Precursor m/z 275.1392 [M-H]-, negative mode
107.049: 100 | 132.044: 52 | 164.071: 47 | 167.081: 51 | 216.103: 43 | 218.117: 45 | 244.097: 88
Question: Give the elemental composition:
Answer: C15H20N2O3
Question: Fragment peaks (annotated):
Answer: 244.097 C14H14NO3-; 218.117 C13H16NO2-; 167.081 C8H11N2O2-; 164.071 C9H10NO2-; 132.044 C8H6NO-; 107.049 C7H7O-
Question: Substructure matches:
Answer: amide; phenol; benzene ring; piperidine
Question: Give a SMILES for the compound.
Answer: CNC(=O)C1CCCCN1C(=O)c1ccc(C)c(O)c1
Question: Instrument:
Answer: Orbitrap ID-X
Question: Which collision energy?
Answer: 45% (normalized)
